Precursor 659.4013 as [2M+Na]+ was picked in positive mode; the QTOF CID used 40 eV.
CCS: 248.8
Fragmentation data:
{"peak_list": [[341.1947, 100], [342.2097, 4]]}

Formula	C17H26N4O2
